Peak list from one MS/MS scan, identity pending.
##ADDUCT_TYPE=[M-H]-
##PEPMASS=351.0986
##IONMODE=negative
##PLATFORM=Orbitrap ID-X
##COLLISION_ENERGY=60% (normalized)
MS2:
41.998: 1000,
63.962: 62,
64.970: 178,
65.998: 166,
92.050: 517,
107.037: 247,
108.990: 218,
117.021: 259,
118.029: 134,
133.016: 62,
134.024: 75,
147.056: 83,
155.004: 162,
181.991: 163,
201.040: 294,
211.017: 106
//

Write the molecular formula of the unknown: C14H19F3N2O3S. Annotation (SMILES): CCCCN(C)S(=O)(=O)c1ccc(NC(=O)CC(F)(F)F)cc1.
